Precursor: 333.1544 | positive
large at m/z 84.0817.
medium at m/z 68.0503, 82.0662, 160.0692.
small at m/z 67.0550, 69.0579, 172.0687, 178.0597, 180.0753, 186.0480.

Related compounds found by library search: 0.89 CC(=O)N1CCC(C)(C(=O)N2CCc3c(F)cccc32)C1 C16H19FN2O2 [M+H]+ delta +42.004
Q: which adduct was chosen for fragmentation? [M+H]+
Which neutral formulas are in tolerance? C14H19F3N4O2 (+3.4 ppm), C15H28Cl2F2O (-4.2 ppm), C12H24N6OS2 (+5.5 ppm), C9H20ClF3N8 (+5.9 ppm), C11H23F3N4O2S (-6.8 ppm); 48 CHNOPSFCl formulas within 10 ppm
Determine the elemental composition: C14H19F3N4O2
Moieties: amide, pyrrolidine, pyrazole, trifluoromethyl
Best-matching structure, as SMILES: CC(=O)N1CCC(C)(C(=O)Nc2c(C)c(C(F)(F)F)nn2C)C1
MS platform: Bruker timsTOF Pro 2
CE: 60 eV
